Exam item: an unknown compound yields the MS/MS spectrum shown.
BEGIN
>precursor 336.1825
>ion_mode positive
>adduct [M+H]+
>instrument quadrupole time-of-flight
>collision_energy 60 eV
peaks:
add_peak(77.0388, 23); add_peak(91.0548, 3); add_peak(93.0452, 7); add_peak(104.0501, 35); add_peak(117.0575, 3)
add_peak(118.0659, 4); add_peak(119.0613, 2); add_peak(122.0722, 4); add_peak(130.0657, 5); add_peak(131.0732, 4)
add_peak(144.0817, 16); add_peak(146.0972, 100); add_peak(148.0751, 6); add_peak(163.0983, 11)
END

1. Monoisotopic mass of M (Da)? 335.1746
2. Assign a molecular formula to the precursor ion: C19H22N5O+
3. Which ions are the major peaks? 163.0983 C8H11N4+, 146.0972 C10H12N+, 144.0817 C10H10N+, 104.0501 C7H6N+, 77.0388 C6H5+
4. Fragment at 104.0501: C7H6N+
5. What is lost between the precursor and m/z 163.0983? C11H11NO
6. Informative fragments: 77.0388 = phenyl
7. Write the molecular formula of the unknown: C19H21N5O
8. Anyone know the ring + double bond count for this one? 12
9. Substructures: amide, aniline nitrogen, benzene ring, pyridine, pyrrolidine, pyrazole
10. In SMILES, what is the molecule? c1(NC(=O)C2CCCN2c2ccccc2)cnc2c(c1)c(C)nn2C
